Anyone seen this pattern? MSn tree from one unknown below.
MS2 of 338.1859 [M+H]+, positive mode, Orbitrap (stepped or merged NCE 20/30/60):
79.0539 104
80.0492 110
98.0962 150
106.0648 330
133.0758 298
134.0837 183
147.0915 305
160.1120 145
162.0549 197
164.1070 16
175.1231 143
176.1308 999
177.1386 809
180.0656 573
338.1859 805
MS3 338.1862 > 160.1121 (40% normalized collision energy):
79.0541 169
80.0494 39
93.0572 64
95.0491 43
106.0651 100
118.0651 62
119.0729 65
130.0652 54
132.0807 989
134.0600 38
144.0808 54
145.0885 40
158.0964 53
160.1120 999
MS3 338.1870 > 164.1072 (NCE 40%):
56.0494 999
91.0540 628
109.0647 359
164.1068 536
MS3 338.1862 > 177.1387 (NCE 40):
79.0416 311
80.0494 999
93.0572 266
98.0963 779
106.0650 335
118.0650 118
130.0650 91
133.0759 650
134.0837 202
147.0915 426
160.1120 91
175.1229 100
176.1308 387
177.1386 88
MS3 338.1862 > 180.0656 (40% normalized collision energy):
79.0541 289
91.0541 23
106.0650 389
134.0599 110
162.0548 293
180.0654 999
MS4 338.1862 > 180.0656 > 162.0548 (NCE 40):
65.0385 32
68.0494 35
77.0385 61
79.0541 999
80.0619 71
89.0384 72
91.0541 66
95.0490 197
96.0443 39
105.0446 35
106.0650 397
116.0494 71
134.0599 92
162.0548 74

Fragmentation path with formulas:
C20H24N3O2+ -(C9H10N2O2)-> C11H14N+
C20H24N3O2+ -(C9H7NO2)-> C11H17N2+
1. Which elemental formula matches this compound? C20H23N3O2
2. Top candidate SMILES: O=C(c1ccc(C2CC2)[nH]c1=O)N1CCCCCC1c1ccncc1
